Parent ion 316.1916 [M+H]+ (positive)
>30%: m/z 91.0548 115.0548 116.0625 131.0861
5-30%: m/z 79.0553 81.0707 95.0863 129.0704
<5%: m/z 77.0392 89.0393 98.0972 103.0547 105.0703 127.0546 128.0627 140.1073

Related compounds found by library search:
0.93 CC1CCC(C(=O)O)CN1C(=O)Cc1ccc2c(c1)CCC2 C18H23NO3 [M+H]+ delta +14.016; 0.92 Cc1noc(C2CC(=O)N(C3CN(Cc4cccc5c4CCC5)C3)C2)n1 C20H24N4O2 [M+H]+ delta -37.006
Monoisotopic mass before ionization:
315.1834
Possible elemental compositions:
C16H26FNO4 (-0.8 ppm), C19H25NO3 (+2.8 ppm), C13H26N5O2P (+6.1 ppm); 17 CHNOPSFCl formulas within 10 ppm
Elemental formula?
C19H25NO3
What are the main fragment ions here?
131.0861 C10H11+, 129.0704 C10H9+, 116.0625 C9H8+, 115.0548 C9H7+, 95.0863 C7H11+, 91.0548 C7H7+, 81.0707 C6H9+, 79.0553 C6H7+
Write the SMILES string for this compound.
C(=O)(O)C1CCC(CC(=O)NC2CCc3ccc(C)cc32)CC1
MS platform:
Bruker timsTOF Pro 2
Collision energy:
60 eV
CCS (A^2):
179.2
